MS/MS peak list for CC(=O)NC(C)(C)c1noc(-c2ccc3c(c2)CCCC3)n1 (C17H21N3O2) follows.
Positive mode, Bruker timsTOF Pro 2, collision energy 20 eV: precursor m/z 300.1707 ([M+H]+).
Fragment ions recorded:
- 100.0762,7
- 159.0808,27
- 241.1339,100
- 258.1605,17
- 300.1711,28
